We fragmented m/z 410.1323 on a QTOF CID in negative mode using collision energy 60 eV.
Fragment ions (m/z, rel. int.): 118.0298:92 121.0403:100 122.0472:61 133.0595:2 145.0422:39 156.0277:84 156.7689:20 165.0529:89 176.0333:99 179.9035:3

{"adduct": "[M+HCOO]-", "fragments": "176.0333 C7H5F3NO-; 121.0403 C6H5N2O-; 118.0298 C7H4NO-", "formula": "C18H18F3N3O2", "rdbe": "10", "smiles": "O=C(NCc1ccnc(OCC(F)(F)F)c1)NC1Cc2ccccc2C1", "name": "3-(2,3-dihydro-1H-inden-2-yl)-1-{[2-(2,2,2-trifluoroethoxy)pyridin-4-yl]methyl}urea"}
